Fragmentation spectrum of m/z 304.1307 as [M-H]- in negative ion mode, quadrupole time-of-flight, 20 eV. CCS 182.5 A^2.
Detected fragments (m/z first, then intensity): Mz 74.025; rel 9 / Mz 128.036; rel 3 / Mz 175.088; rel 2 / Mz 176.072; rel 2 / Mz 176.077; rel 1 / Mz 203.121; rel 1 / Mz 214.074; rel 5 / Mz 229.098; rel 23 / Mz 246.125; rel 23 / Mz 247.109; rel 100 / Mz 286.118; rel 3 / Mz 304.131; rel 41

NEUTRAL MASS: 305.1376
CANDIDATE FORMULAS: C15H19N3O4 (+1.4 ppm), C14H24ClNO4 (-4.6 ppm), C13H18F3N3O2 (+9.4 ppm); 26 CHNOPSFCl formulas within 10 ppm
FORMULA: C15H19N3O4
PRECURSOR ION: C15H18N3O4-
SMILES: CC(NC(=O)COc1ccc(N2CCCC2=O)cc1)C(N)=O
